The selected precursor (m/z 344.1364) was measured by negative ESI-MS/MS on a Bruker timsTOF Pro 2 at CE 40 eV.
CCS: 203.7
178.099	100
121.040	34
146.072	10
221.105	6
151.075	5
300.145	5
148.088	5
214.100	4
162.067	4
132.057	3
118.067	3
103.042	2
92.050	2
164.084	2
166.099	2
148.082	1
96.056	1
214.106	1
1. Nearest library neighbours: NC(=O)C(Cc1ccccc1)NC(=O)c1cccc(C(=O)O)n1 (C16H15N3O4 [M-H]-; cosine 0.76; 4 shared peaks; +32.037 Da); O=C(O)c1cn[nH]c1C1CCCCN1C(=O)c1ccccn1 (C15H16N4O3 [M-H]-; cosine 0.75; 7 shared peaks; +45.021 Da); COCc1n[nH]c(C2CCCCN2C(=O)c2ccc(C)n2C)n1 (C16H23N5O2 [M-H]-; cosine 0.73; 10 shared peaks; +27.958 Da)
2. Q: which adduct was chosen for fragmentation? [M-H]-
3. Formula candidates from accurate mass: C16H19N5O4 (-0.1 ppm), C17H20FN5S (+3.9 ppm), C14H24N3O5P (-4.9 ppm), C15H24ClN3O4 (-5.4 ppm); 54 CHNOPSFCl formulas within 10 ppm
4. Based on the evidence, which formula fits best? C16H19N5O4
5. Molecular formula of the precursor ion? C16H18N5O4-
6. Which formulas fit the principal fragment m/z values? 300.145 C15H18N5O2-; 221.105 C10H13N4O2-; 178.099 C9H12N3O-; 162.067 C8H8N3O-; 148.088 C8H10N3-; 146.072 C8H8N3-; 132.057 C7H6N3-; 121.040 C6H5N2O-
7. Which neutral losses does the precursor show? CO2 (carbon dioxide) to 300.145
8. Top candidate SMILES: COCc1nc(C2CCCCN2C(=O)c2ccc(C(=O)O)cn2)n[nH]1
